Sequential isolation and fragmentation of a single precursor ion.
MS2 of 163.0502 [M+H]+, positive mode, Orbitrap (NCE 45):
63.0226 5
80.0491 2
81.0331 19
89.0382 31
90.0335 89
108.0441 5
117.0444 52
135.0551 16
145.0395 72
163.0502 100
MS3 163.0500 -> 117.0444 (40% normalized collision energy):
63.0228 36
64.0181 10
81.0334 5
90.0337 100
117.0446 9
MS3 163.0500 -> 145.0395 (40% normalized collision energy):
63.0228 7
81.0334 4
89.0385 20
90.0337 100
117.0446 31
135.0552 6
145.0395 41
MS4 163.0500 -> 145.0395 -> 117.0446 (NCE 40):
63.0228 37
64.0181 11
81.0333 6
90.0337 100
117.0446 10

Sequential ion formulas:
C8H7N2O2+ -(CH2O2)-> C7H5N2+
C8H7N2O2+ -(H2O)-> C8H5N2O+ -(CO)-> C7H5N2+
Which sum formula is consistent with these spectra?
C8H6N2O2
Which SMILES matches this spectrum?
O=C(O)c1n[nH]c2ccccc12
Library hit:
Indazole-3-carboxylic acid
